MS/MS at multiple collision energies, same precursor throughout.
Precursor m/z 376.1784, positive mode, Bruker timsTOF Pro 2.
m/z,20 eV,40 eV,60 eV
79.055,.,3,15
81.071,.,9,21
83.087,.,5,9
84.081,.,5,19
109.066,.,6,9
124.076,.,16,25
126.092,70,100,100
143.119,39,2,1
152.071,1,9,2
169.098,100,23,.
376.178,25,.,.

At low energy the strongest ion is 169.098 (C8H13N2O2+), but at high energy 126.092 (C7H12NO+) outgrows it.
1. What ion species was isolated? [M+H]+
2. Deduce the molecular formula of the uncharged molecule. C18H22FN5O3
3. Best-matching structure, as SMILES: CC(NC(=O)N1CCCC(CC(N)=O)C1)c1nc(-c2cccc(F)c2)no1
4. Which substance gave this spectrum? 3-(carbamoylmethyl)-N-{1-[3-(3-fluorophenyl)-1,2,4-oxadiazol-5-yl]ethyl}piperidine-1-carboxamide
